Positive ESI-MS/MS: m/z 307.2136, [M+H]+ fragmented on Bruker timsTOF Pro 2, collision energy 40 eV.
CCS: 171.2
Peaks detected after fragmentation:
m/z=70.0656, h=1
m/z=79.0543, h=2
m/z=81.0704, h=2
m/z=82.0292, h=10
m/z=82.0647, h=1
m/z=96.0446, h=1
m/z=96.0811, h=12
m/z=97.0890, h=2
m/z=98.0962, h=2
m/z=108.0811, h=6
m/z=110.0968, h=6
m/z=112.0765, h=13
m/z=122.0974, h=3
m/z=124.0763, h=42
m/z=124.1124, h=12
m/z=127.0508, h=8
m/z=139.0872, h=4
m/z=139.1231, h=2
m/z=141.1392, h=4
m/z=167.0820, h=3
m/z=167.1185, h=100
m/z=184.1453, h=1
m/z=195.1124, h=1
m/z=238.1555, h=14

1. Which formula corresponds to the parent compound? C16H26N4O2
2. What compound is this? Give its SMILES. CCCc1ncc(CNC(=O)N2CCC3(CCN(C)C3)C2)o1
